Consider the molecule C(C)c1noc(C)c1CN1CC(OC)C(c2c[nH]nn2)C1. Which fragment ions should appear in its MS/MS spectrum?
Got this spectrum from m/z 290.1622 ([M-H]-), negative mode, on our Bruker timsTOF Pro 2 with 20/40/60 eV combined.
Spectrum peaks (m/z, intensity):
**S 30-100%** 290.163 / 167.093
**M 5-30%** 135.067 / 167.098 / 108.056
Ion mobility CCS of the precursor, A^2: 193.6
